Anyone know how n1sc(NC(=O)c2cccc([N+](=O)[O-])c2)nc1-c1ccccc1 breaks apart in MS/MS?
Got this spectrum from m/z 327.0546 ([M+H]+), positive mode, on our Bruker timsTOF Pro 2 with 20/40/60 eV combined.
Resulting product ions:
abundant (over 30%): 327.055 [C15H11N4O3S+] 150.019 [C7H4NO3+] 104.026 76.031 [C6H4+] | less abundant (5 to 30%): 224.013 281.062 [C15H11N3OS+] 181.007 178.020
